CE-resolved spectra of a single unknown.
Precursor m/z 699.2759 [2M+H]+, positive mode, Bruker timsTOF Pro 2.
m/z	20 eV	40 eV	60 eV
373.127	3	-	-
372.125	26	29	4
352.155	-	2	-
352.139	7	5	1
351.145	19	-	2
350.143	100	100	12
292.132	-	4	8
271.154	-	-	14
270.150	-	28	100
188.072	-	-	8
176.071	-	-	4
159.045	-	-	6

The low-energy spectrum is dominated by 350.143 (C18H24NO4S+), the high-energy spectrum by 270.150 (C17H20NO2+).
1. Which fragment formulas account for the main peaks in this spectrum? 350.143 C18H24NO4S+; 270.150 C17H20NO2+
2. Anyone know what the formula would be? C18H23NO4S
3. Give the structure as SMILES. Cc1cccc2oc(C(=O)NCC3(S(C)(=O)=O)CCCCC3)cc12
